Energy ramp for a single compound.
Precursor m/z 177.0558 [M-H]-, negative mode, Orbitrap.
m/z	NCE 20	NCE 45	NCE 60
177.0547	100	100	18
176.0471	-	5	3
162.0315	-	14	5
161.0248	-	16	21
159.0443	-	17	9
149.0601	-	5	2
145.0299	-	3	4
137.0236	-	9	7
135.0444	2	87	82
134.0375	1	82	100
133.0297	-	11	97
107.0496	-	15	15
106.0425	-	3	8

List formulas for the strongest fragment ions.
162.0315 C9H6O3-; 161.0248 C9H5O3-; 159.0443 C10H7O2-; 135.0444 C8H7O2-; 134.0375 C8H6O2-; 133.0297 C8H5O2-; 107.0496 C7H7O-
Molecular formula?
C10H10O3
Identify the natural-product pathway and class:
Shikimates and Phenylpropanoids > Phenylpropanoids (C6-C3)
Assigned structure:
c1(C=CC(C)=O)ccc(O)c(O)c1
What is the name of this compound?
Osmundacetone
Note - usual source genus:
Inonotus
